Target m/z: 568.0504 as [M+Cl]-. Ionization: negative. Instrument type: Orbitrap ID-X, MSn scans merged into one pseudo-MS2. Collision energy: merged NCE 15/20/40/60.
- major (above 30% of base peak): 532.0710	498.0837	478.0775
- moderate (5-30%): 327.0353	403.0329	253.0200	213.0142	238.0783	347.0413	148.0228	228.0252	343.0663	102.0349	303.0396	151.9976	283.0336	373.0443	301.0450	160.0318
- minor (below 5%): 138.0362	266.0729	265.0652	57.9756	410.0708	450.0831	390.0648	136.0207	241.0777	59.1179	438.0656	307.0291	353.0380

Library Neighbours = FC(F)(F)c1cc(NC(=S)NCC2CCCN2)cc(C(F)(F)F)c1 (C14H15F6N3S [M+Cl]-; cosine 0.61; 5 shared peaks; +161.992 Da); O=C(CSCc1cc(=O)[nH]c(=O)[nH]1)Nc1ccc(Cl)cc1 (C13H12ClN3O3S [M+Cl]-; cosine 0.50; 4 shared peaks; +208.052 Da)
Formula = C23H15F8N3OS
Precursor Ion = C23H15ClF8N3OS-
Rdbe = 14
